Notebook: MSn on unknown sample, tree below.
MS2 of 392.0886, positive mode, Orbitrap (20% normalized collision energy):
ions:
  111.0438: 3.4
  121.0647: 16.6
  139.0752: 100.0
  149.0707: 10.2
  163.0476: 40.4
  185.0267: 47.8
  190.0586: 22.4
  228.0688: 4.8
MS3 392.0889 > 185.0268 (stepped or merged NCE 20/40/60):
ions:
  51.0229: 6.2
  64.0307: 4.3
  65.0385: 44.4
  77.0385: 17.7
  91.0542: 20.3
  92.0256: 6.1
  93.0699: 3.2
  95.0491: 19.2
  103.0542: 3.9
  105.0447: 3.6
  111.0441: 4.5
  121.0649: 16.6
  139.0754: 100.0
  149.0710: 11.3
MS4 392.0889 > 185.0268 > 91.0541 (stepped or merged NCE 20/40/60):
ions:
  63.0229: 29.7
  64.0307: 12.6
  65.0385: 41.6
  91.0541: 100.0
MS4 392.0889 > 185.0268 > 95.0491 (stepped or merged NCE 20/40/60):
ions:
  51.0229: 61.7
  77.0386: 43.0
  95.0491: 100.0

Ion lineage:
C15H17F3N3O4S+ -(C7H8F3N3O)-> C8H9O3S+ -(CH2O3S)-> C7H7+
C15H17F3N3O4S+ -(C7H8F3N3O)-> C8H9O3S+ -(C2H2O2S)-> C6H7O+
ADDUCT	[M+H]+
FORMULA	C15H16F3N3O4S
SMILES	CCOc1cccc(S(=O)(=O)NC(=O)C(C)n2ccc(C(F)(F)F)n2)c1
